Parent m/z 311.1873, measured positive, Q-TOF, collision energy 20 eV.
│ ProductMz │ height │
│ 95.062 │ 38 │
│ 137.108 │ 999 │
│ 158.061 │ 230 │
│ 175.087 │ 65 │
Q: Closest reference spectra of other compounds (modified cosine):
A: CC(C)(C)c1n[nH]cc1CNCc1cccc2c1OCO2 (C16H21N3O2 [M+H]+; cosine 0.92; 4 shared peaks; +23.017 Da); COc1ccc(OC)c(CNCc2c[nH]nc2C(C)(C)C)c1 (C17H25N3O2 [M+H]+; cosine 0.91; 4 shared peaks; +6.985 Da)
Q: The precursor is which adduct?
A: [M+H]+
Q: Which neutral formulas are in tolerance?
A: C18H22N4O (+2.1 ppm), C16H27N2O2P (-3.2 ppm), C8H23FN10S (-3.8 ppm), C17H27ClN2O (-3.8 ppm), C11H27N4O4P (+9.8 ppm); 24 CHNOPSFCl formulas within 10 ppm
Q: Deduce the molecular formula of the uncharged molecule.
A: C18H22N4O
Q: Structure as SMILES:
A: CC(C)C(NC(=O)c1cn(C)c2ccccc12)c1cnn(C)c1
